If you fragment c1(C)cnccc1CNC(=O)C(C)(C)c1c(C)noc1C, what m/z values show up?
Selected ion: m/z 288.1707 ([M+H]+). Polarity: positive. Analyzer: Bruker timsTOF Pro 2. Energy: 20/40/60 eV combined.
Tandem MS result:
over 30%	288.1711
5 to 30%	149.0717 / 138.0923 / 121.0768 / 107.0719 / 106.0659 / 96.0815 / 94.0657
up to 5%	93.0578 / 80.0497
